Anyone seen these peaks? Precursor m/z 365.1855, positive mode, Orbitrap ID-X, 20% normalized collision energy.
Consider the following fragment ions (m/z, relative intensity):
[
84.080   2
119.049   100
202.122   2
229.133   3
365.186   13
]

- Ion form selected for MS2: [M+H]+
- Suggest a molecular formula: C22H24N2O3
- Please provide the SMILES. Cc1ccc(C(=O)N2CCC(NC(=O)C3Cc4ccccc4O3)CC2)cc1
